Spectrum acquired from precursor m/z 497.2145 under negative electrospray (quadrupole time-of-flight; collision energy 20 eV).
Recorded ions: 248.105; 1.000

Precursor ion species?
[2M-H]-
Anyone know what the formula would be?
C12H15N3O3
Identify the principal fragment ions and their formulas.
248.105 C12H14N3O3-
